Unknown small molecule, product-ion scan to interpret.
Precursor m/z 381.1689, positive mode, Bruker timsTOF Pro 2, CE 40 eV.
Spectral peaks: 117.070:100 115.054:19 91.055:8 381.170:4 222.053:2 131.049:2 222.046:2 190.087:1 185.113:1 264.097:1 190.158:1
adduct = [M+Na]+
neutral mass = 358.1794
precursor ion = C22H22N4NaO+
diagnostic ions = 91.055 = benzyl/tropylium
formula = C22H22N4O
rdbe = 14
groups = benzene ring; pyrimidine
smiles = C=Cc1ccc(Cn2c(=O)n3nc(CCCC)nc3c3ccccc32)cc1
name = 2-butyl-6-[(4-ethenylphenyl)methyl]-5H,6H-[1,2,4]triazolo[1,5-c]quinazolin-5-one
